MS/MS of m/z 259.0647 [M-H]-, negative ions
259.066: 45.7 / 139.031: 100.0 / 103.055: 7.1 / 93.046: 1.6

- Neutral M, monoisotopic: 260.0716
- Chemical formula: C14H13ClN2O
- What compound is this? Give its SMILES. CC(C(=O)Nc1cccnc1)c1ccc(Cl)cc1
- MS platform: Bruker timsTOF Pro 2
- Which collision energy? 20 eV
- CCS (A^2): 162.2
